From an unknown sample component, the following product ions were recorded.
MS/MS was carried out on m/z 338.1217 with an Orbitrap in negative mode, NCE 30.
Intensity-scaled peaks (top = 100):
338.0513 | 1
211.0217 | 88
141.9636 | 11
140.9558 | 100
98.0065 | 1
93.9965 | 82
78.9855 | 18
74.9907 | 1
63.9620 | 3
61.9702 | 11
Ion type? [M-H]-. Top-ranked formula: C12H25N3O4S2. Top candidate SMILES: CCC(C)(C)CNC(=O)N1CCS(=O)(=NS(C)(=O)=O)CC1.
